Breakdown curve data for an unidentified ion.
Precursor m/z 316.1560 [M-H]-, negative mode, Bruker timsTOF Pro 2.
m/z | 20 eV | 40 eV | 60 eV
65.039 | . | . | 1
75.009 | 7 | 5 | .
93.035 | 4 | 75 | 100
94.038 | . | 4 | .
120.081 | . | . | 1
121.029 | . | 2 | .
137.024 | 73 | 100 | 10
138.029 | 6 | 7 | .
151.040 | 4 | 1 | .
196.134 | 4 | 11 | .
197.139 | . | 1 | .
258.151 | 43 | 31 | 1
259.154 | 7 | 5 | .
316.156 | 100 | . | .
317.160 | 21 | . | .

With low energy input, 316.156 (C18H22NO4-) is the prominent product ion; with high energy input, 93.035 (C6H5O-) is.
FRAGMENTS: 258.151 C16H20NO2-; 196.134 C11H18NO2-; 137.024 C7H5O3-; 93.035 C6H5O-
FORMULA: C18H23NO4
SMILES: CC(NC(=O)COC(=O)c1ccccc1O)C1CC2CCC1C2
